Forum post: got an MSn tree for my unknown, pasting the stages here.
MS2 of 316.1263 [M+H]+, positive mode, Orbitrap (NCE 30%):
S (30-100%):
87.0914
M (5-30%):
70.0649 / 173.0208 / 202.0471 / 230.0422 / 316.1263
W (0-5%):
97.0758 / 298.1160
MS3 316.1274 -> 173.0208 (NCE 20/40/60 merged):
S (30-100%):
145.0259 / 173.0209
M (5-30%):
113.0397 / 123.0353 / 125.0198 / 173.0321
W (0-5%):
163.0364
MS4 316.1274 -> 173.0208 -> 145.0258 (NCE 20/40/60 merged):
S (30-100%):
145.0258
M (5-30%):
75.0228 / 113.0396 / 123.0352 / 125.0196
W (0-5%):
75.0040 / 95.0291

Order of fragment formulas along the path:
C14H17F3N3O2+ -(C6H13N3O)-> C8H4F3O+ -(CO)-> C7H4F3+
- Which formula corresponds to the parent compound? C14H16F3N3O2
- Inferred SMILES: O=C(CNC(=O)c1cccc(C(F)(F)F)c1)NC1CCNC1
